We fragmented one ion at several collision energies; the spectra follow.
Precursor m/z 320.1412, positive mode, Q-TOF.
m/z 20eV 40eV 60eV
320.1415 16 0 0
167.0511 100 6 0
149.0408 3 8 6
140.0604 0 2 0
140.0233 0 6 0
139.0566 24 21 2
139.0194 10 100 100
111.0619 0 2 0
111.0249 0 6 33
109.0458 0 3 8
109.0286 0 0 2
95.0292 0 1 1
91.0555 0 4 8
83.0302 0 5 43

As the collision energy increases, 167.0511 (C9H8FO2+) gives way to 139.0194 (C7H4FO2+) as the dominant ion.
Q: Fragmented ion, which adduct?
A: [M+H]+
Q: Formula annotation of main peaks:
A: 167.0511 C9H8FO2+, 139.0566 C8H8FO+, 139.0194 C7H4FO2+, 111.0249 C6H4FO+, 83.0302 C5H4F+
Q: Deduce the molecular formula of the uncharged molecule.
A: C16H18FN3O3
Q: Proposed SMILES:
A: CCOc1c(F)cccc1C(=O)N1CCC(c2nc(C)no2)C1
Q: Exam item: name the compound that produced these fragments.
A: 5-[1-(2-ethoxy-3-fluorobenzoyl)pyrrolidin-3-yl]-3-methyl-1,2,4-oxadiazole
